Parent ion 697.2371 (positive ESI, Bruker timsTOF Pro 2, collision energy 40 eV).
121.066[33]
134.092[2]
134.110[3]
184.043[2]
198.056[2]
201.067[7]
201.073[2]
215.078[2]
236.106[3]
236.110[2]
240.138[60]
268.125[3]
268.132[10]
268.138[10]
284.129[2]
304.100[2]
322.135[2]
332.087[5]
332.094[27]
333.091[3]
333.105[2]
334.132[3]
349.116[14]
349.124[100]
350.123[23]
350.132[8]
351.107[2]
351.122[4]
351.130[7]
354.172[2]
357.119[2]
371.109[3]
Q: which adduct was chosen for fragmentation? [2M+H]+
What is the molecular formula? C17H20N2O4S
What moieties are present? amide, methoxy, sulfonamide, benzene ring
Best-matching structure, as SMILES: Cc1c(C)cc(S(N)(=O)=O)cc1NC(=O)Cc1ccccc1OC
Library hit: N-(2,3-dimethyl-5-sulfamoylphenyl)-2-(2-methoxyphenyl)acetamide
